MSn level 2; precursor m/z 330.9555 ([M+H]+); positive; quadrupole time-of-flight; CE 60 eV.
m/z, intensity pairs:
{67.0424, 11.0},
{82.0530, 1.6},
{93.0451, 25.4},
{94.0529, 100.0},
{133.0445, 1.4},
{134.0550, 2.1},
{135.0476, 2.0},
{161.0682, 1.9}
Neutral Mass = 329.9474
Precursor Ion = C11H9BrFN2O2S+
Formula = C11H8BrFN2O2S
Groups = aniline nitrogen, sulfonamide, benzene ring, pyridine, aryl fluoride, aryl bromide
Smiles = c1cc(S(=O)(=O)Nc2cccnc2)cc(Br)c1F
